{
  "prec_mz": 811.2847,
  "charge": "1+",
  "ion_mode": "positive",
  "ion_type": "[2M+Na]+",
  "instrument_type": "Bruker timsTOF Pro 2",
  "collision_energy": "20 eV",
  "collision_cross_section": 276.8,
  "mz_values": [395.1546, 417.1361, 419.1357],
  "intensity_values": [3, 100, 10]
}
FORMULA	C21H22N4O2S
